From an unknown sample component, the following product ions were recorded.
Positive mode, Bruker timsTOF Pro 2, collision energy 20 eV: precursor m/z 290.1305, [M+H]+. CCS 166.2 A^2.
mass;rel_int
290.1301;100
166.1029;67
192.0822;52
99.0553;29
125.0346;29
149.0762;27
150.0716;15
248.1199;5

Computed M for [M+H]+: 290.1305 - 1.0073 = 289.1232
Formula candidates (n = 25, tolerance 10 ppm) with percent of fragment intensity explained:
C15H16FN3O2 +2.0 ppm, 100%
C12H17F2N3O3 -2.0 ppm, 75%
C8H13F2N9O +7.3 ppm, 87%
C12H20FN3O2S -9.7 ppm, 75%
Selected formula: C15H16FN3O2 (error +2.0 ppm, RDBE 9).
Candidate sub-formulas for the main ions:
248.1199 C13H15FN3O+, loss of C2H2O
192.0822 C11H11FNO+, loss of C4H6N2O
166.1029 C10H13FN+, loss of C5H4N2O2
150.0716 C9H9FN+, loss of C6H8N2O2
149.0762 C10H10F+, loss of C5H7N3O2
125.0346 C5H5N2O2+, loss of C10H12FN
99.0553 C4H7N2O+, loss of C11H10FNO
Fragment-to-structure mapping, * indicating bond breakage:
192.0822 *C(=O)N1CCc2cccc(F)c2C1C
166.1029 *N1CCc2cccc(F)c2C1C
150.0716 *C1c2c(F)cccc2CCN1*
149.0762 *CCc1cccc(F)c1C(*)C
So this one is 8-fluoro-1-methyl-N-(5-methyl-1,2-oxazol-3-yl)-1,2,3,4-tetrahydroisoquinoline-2-carboxamide, C15H16FN3O2, with SMILES Cc1cc(NC(=O)N2CCc3cccc(F)c3C2C)no1.
